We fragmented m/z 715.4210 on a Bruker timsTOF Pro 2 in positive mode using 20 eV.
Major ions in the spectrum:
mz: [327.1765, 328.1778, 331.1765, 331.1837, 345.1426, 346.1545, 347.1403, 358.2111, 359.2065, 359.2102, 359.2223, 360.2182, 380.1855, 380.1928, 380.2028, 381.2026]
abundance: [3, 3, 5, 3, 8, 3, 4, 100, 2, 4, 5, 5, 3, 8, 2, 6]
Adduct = [2M+H]+
Formula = C20H27N3O3
Precursor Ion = C40H55N6O6+
